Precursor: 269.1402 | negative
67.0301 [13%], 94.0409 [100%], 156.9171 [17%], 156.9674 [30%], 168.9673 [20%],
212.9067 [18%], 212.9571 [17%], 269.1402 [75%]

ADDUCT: [M-H]-
CANDIDATE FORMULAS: C11H23FO6 (-1.4 ppm), C15H18N4O (-2.2 ppm), C8H15FN10 (+3.5 ppm); 9 CHNOPSFCl formulas within 5 ppm
FORMULA: C15H18N4O
SMILES: Cc1cccc(C(C)C)c1NC(=O)c1cnc(N)cn1
INSTRUMENT: Orbitrap ID-X, MSn scans merged into one pseudo-MS2
COLLISION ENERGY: merged NCE 20/40/45/60
